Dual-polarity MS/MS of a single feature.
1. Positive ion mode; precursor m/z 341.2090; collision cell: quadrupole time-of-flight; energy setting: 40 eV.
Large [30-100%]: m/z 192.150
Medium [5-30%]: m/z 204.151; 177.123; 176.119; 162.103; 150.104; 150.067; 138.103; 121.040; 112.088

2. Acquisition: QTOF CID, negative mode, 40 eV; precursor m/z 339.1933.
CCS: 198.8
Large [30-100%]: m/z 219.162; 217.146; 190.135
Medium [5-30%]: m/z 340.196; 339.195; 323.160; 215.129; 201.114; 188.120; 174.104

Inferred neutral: 340.2017 from 341.2090 as [M+H]+, 340.2006 from 339.1933 as [M-H]-
formula	C18H24N6O
fragments	from the [M+H]+ precursor, 192.150 C11H18N3+, 150.104 C8H12N3+, 150.067 C7H8N3O+, 138.103 C7H12N3+, 121.040 C6H5N2O+
smiles	Cc1ccc(C(=O)N2CC(c3nc(C(C)C)n[nH]3)C(C3CC3)C2)nn1
